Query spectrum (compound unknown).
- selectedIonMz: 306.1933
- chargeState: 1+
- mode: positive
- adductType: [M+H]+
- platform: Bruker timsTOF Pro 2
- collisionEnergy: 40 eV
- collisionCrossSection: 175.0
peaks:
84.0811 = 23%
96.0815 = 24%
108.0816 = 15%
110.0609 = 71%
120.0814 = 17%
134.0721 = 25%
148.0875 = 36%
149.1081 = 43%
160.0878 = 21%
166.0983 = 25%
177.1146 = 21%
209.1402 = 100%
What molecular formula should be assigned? C15H23N5O2
Any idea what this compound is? 1-[(4,5-dimethyl-1,3-oxazol-2-yl)methyl]-2-[3-(methoxymethyl)-1H-1,2,4-triazol-5-yl]piperidine
Give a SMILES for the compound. COCc1n[nH]c(C2CCCCN2Cc2nc(C)c(C)o2)n1
